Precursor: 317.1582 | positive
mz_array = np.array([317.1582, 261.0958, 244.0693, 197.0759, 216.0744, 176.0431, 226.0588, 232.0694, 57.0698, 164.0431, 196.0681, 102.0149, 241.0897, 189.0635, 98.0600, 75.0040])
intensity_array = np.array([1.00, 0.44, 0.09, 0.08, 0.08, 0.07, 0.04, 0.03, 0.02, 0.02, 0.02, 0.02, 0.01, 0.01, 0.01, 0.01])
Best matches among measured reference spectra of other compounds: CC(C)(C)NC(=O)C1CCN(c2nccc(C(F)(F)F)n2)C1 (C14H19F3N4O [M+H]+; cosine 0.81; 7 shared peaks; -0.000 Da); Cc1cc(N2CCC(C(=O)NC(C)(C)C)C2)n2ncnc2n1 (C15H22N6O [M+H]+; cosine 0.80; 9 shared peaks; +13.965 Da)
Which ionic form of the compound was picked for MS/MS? [M+H]+
Provide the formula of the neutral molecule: C14H19F3N4O
What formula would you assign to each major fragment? 261.0958 C10H12F3N4O+; 244.0693 C10H9F3N3O+; 226.0588 C10H7F3N3+; 216.0744 C9H9F3N3+; 176.0431 C6H5F3N3+
Top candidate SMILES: CC(C)(C)NC(=O)C1CCN(c2cc(C(F)(F)F)ncn2)C1
Instrument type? Orbitrap ID-X, MSn scans merged into one pseudo-MS2
CE: NCE 20/40/60 merged
